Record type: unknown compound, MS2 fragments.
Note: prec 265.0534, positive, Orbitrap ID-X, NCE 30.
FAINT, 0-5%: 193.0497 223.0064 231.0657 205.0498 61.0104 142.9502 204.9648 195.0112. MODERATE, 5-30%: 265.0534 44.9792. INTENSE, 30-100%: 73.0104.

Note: [M+H]+ assumed; M = 265.0534 - 1.0073 = 264.0461 Da.
With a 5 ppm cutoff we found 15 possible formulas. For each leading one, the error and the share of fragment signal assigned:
C5H14ClFN4O3S +0.8 ppm, 15%
C13H12O4S +1.9 ppm, 20%
C11H14F2OS2 +2.7 ppm, 20%
Rather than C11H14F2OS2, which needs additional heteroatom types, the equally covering C13H12O4S is selected (+1.9 ppm, RDBE 8).
Taking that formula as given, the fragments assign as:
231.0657 C13H11O4+, loss of hydrogen sulfide (H2S)
205.0498 C11H9O4+, loss of C2H4S
193.0497 C10H9O4+, loss of C3H4S
73.0104 C3H5S+, loss of C10H8O4
44.9792 CHS+, loss of C12H12O4
Substructure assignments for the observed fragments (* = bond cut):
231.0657 *CC(*)COc1cc(O)c2c(=O)cc(C)oc2c1
205.0498 *COc1cc(O)c2c(=O)cc(C)oc2c1
193.0497 *Oc1cc(O)c2c(=O)cc(C)oc2c1
73.0104 *CC1CS1
Matched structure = HSP27 inhibitor J2, C13H12O4S, Cc1cc(=O)c2c(O)cc(OCC3CS3)cc2o1
